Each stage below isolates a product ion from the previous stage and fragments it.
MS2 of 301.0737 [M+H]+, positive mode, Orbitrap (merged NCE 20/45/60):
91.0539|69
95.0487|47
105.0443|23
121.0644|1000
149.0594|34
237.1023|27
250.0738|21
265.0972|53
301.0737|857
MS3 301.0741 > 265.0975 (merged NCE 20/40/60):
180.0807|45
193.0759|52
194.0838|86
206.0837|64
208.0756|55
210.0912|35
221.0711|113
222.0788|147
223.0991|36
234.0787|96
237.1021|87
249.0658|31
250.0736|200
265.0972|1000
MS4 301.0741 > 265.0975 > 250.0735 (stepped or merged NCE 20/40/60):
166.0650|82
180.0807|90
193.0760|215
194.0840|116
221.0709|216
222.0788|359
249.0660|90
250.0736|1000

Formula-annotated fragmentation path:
C16H14ClN2O2+ -(ClH)-> C16H13N2O2+ -(CH3)-> C15H10N2O2+
1. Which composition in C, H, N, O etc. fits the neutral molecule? C16H13ClN2O2
2. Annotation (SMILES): COc1ccc(C(=O)Cn2c(Cl)nc3ccccc32)cc1
